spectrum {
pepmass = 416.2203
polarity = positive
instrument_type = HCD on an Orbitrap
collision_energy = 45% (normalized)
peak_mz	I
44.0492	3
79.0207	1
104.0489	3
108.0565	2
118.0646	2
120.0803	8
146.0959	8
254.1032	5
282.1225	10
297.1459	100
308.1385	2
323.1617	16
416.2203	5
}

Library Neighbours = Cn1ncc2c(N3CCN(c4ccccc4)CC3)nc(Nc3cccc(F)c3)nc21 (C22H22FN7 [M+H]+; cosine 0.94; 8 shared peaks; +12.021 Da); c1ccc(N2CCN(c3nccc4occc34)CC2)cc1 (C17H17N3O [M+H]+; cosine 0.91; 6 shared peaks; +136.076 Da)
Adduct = [M+H]+
Neutral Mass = 415.2121
Formula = C23H25N7O
Smiles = COc1ccc(Nc2nc(N3CCN(c4ccccc4)CC3)c3cnn(C)c3n2)cc1
